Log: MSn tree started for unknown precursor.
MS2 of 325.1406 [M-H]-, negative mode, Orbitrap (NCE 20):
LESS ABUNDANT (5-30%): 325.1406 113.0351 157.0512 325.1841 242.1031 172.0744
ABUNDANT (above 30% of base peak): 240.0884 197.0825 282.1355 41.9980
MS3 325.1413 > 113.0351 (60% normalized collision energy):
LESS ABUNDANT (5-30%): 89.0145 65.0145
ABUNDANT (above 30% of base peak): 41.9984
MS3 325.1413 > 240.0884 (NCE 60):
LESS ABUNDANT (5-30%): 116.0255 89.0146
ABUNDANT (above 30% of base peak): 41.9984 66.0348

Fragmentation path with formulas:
C16H17N6O2- -(C4H7NO)-> C12H10N5O-
Determine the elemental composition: C16H18N6O2. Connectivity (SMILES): CC(C)NC(=O)Cc1nnc2cc(-c3nc(C4CC4)no3)ccn12. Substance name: 2-[7-(3-CYCLOPROPYL-1,2,4-OXADIAZOL-5-YL)-[1,2,4]TRIAZOLO[4,3-A]PYRIDIN-3-YL]-N-(PROPAN-2-YL)ACETAMIDE.
